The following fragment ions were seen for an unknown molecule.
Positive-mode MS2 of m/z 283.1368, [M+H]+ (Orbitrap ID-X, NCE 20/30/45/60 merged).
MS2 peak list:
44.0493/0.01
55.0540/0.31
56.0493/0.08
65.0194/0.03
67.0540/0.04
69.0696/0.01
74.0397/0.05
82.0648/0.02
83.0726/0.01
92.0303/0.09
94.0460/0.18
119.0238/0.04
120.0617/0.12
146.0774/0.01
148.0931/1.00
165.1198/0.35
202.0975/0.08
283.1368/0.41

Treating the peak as [M+H]+ leaves a neutral of 283.1368 - 1.0073 = 282.1295 Da.
Searched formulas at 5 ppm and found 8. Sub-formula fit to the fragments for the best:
C13H16F2N4O +1.1 ppm, 100%
C10H17F3N4O2 -3.0 ppm, 95%
C11H21F2N2O2P -4.8 ppm, 95%
C13H16F2N4O is favoured by the fragmentation data (+1.1 ppm; RDBE 7).
Consistent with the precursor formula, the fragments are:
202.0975 C11H12N3O+, loss of C2H5F2N
165.1198 C7H15F2N2+, loss of C6H2N2O
148.0931 C7H12F2N+, loss of C6H5N3O
120.0617 C5H8F2N+, loss of C8H9N3O
94.0460 C3H6F2N+, loss of C10H11N3O
92.0303 C3H4F2N+, loss of C10H13N3O
55.0540 C4H7+, loss of C9H10F2N4O
Likely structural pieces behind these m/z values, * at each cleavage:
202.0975 *CCC(CC*)NC(=O)c1ccc(C#N)[nH]1
165.1198 *NC1CCN(CC(F)F)CC1
148.0931 *C1CCN(CC(F)F)CC1
So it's N#Cc1ccc(C(=O)NC2CCN(CC(F)F)CC2)[nH]1, which fits C13H16F2N4O.
